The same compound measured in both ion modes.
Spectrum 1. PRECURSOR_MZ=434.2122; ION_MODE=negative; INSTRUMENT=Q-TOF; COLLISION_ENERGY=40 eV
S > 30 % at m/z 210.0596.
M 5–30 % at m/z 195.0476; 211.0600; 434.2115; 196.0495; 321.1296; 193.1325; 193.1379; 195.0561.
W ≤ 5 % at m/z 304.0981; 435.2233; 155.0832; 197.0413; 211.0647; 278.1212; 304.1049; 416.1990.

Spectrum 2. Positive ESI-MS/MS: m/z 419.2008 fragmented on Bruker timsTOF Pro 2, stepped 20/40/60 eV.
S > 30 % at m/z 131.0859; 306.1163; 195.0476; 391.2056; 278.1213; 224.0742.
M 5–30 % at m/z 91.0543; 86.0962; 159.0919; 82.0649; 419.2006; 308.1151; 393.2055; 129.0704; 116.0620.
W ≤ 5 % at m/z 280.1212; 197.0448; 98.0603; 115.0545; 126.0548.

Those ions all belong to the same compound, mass 435.2195 from 434.2122 as [M-H]-, 435.2201 from 419.2008 as [M+H-NH3]+.
Q: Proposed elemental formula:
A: C22H33N3O4S
Q: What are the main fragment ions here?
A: from the [M-H]- precursor, 321.1296 C16H21N2O3S-; 210.0596 C10H12NO2S-; 195.0476 C10H11O2S-
Q: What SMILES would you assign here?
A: CC(C)(C)C(NC(=O)C1CCN(S(=O)(=O)c2ccc3c(c2)CCCC3)CC1)C(N)=O
